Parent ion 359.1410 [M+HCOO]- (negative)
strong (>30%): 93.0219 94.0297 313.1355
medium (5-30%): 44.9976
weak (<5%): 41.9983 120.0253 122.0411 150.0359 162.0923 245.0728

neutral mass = 314.1431
formula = C18H19FN2O2
fragments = 313.1355 C18H18FN2O2-, 94.0297 C5H4NO-, 93.0219 C5H3NO-
diagnostic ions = 41.9983 = cyanate
smiles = O=C(NCc1ccc(F)cc1)c1ccnc(OC2CCCC2)c1
name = 2-(cyclopentyloxy)-N-(4-fluorobenzyl)isonicotinamide
instrument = Orbitrap ID-X, MSn scans merged into one pseudo-MS2
collision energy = merged NCE 15/20/40/60
